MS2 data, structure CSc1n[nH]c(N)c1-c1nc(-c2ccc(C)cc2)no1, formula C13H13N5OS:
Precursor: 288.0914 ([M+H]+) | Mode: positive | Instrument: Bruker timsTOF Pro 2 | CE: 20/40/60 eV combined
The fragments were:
<156.023, 100>, <114.001, 30>, <271.065, 17>, <288.092, 16>, <241.095, 11>, <140.999, 9>, <68.013, 8>, <240.087, 8>, <83.990, 7>, <158.019, 6>, <91.055, 5>, <89.017, 5>, <158.071, 3>, <86.006, 3>, <110.035, 2>, <273.064, 2>, <138.996, 2>, <159.056, 2>, <132.069, 2>, <133.076, 2>
Ion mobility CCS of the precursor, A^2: 172.2
